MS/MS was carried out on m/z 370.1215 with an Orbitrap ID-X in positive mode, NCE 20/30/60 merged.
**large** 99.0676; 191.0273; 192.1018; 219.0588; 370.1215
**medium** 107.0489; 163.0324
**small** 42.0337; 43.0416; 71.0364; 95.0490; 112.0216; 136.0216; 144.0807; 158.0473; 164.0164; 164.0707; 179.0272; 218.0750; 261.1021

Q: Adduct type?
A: [M+H]+
Q: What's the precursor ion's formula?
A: C19H20N3O3S+
Q: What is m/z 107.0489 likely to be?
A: C7H7O+
Q: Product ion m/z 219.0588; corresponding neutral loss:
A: C8H9NO2
Q: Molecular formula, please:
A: C19H19N3O3S
Q: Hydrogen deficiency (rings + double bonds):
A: 12
Q: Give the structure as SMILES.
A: c1ccsc1-c1ccc(=O)n(CCCNC(=O)COc2ccccc2)n1
